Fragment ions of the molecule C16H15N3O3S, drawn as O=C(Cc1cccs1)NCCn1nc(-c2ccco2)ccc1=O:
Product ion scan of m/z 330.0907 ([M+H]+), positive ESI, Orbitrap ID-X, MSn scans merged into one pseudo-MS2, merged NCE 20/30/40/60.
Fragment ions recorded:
44.0495:8 44.9793:8 53.0385:16 65.0385:5 80.0130:5 80.0494:24 97.0105:95 120.0443:4 125.0054:12 133.0759:6 148.0392:4 163.0501:4 168.0477:90 189.0658:100 206.0925:23 330.0907:19
